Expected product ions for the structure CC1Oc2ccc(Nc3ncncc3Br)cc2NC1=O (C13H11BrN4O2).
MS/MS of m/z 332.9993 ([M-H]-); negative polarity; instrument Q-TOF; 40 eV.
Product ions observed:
(78.9191 39) [Br-]  (92.0255 10) [C4H2N3-]  (142.0414 6)  (169.0520 68) [C9H5N4-]  (170.0357 17)  (171.9515 6) [C4H3BrN3-]  (181.0288 20)  (183.0435 2)  (197.0476 79) [C10H5N4O-]  (209.0594 3) [C12H7N3O-]  (210.0682 21) [C12H8N3O-]  (249.9631 3)  (276.9730 100) [C10H6BrN4O-]  (289.9940 33) [C12H9BrN3O-]
Collision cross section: 167.2
